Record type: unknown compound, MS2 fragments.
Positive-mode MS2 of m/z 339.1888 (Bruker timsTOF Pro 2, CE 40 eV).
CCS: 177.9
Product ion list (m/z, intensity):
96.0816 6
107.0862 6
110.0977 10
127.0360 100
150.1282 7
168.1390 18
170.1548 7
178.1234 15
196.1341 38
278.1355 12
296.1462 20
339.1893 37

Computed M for [M+H]+: 339.1888 - 1.0073 = 338.1815
With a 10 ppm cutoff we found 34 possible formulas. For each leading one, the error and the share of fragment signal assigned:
C11H24F2N8S +0.7 ppm, 50%
C18H24F2N2O2 +2.8 ppm, 91%
C14H31N2O3PS +6.6 ppm, 48%
C11H21F3N8O +7.3 ppm, 80%
C13H22F4N6 -7.9 ppm, 50%
On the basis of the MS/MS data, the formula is C18H24F2N2O2 (+2.8 ppm; 7 rings and double bonds).
Annotated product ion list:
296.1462 C16H20F2NO2+, loss of C2H5N
278.1355 C16H18F2NO+, loss of C2H7NO
196.1341 C11H18NO2+, loss of C7H7F2N
168.1390 C10H18NO+, loss of C8H7F2NO
127.0360 C7H5F2+, loss of C11H20N2O2
So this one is (2R,3S)-N-[(2,4-difluorophenyl)methyl]-2-(1-methylpiperidin-4-yl)oxolane-3-carboxamide, C18H24F2N2O2, with SMILES O1CCC(C(=O)NCc2ccc(F)cc2F)C1C1CCN(C)CC1.
